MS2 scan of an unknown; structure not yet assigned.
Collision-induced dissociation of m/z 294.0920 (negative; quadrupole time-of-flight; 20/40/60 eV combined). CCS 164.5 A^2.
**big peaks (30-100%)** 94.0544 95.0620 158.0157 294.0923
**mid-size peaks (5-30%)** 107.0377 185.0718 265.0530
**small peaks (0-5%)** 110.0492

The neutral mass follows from [M-H]- as 294.0920 + 1.0073 = 295.0993 Da.
Accurate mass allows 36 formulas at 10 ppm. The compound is C13H17N3O3S (+0.7 ppm, 7 rings plus double bonds).
Reading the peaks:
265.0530 C11H11N3O3S-, loss of C2H5
158.0157 C5H6N2O2S-, loss of C8H10NO
107.0377 C6H5NO-, loss of C7H11N2O2S
95.0620 C5H7N2-, loss of C8H9NO3S
94.0544 C5H6N2-, loss of C8H10NO3S
Here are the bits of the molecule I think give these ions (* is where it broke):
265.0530 *Oc1ccccc1NS(=O)(=O)c1c(C)n[nH]c1C
158.0157 *S(=O)(=O)c1c(C)n[nH]c1C
107.0377 *Nc1ccccc1O*
95.0620 *c1c(C)n[nH]c1C
Identified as N-(2-ethoxyphenyl)-3,5-dimethyl-1H-pyrazole-4-sulfonamide (C13H17N3O3S); SMILES: CCOc1ccccc1NS(=O)(=O)c1c(C)n[nH]c1C
